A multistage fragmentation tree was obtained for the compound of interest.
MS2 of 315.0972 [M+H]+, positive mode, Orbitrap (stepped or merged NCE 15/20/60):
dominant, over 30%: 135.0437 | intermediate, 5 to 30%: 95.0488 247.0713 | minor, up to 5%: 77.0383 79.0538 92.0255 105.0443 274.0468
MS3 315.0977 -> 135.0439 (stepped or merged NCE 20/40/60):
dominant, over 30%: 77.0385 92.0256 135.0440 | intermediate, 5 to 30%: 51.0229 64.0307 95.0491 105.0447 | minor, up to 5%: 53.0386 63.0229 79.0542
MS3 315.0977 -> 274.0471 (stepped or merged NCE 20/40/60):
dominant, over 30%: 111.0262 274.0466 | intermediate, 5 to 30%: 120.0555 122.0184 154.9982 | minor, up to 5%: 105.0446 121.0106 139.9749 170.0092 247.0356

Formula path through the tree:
C16H15N2O5+ -(C8H8N2O3)-> C8H7O2+
- Suggest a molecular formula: C16H14N2O5
- Enter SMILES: c1(OC)ccccc1C(=O)NN1C(=O)C2C3C=CC(O3)C2C1=O
